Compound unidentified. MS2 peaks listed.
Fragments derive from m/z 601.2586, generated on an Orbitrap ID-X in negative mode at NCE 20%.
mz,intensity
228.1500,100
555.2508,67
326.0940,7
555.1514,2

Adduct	[M+HCOO]-
Formula	C31H33FN6O3
Smiles	Cc1ccc(-n2nc(C(C)(C)C)cc2NC(=O)NCc2cc(F)ccc2Oc2ccc3c(cnn3CCO)c2)cc1
Name	Pexmetinib
